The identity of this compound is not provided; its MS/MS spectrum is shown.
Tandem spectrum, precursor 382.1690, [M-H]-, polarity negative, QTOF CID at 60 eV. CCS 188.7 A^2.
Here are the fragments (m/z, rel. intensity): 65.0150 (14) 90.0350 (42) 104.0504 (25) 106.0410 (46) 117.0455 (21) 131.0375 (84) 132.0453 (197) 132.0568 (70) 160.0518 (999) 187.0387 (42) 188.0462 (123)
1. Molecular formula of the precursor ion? C20H21FN5O2-
2. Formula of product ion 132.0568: C7H6N3-
3. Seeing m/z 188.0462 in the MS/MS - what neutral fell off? C11H15FN2
4. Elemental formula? C20H22FN5O2
5. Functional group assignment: amide; aniline nitrogen; benzene ring; piperazine; pyrazole; pyrimidine; aryl fluoride
6. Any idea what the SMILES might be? Cc1[nH]c2ccnn2c(=O)c1CC(=O)N1CCN(c2ccccc2F)CC1C
